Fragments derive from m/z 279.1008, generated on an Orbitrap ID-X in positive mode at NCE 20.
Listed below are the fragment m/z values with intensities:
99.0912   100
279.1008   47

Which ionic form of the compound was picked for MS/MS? [M+H]+
Monoisotopic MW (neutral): 278.0934
Identify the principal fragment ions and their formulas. 99.0912 C5H11N2+
Which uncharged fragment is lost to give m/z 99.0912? C8H5ClN2O
Elemental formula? C13H15ClN4O
Contained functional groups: secondary amine, tertiary amine, benzene ring, piperazine, pyrimidine, aryl chloride
SMILES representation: O=c1nc(CN2CCNCC2)[nH]c2ccc(Cl)cc12
